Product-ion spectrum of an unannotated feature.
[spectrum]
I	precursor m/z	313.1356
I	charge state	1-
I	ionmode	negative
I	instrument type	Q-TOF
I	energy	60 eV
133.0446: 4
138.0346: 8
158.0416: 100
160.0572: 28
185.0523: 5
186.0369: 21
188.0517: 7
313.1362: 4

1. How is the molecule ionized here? [M-H]-
2. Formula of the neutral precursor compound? C18H19FN2O2
3. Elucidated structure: O=C(c1c[nH]cc1-c1ccc(F)cc1)N1CCC2(CCOC2)C1
